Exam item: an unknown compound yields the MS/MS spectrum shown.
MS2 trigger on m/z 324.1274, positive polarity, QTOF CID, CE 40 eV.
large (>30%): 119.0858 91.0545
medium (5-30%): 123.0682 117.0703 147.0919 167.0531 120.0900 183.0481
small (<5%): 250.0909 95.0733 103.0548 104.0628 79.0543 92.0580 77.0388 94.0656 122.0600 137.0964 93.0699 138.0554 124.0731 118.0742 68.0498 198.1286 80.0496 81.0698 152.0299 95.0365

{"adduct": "[M+H]+", "neutral_mass": "323.1191", "precursor_ion": "C16H22NO4S+", "fragments": "167.0531 C9H11OS+; 123.0682 C7H9NO+; 119.0858 C9H11+; 117.0703 C9H9+; 91.0545 C7H7+", "diagnostic_ions": "91.0545 = benzyl/tropylium, 77.0388 = phenyl", "formula": "C16H21NO4S", "rdbe": "7", "groups": "carboxylic acid, sulfonamide, benzene ring, pyrrolidine", "smiles": "S(=O)(=O)(c1cccc(C(C)C)c1)N1C2CCC1C(C(=O)O)C2"}
